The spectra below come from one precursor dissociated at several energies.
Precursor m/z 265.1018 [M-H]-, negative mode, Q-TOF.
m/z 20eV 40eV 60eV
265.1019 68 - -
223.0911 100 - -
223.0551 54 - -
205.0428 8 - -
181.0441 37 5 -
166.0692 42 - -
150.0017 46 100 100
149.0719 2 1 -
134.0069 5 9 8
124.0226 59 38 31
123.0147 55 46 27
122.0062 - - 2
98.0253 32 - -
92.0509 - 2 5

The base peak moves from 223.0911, C11H15N2OS-, at the lowest energy to 150.0017, C7H4NOS-, at the highest.
For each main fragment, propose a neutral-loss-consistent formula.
223.0911 C11H15N2OS-, 223.0551 C10H11N2O2S-, 181.0441 C8H9N2OS-, 166.0692 C9H12NS-, 150.0017 C7H4NOS-, 124.0226 C6H6NS-, 123.0147 C6H5NS-, 98.0253 C4H4NO2-
Formula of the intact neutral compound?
C13H18N2O2S
Structure, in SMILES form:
CC(=O)NCC(=O)Nc1ccccc1SC(C)C
Exam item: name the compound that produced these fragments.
2-acetamido-N-[2-(propan-2-ylsulfanyl)phenyl]acetamide
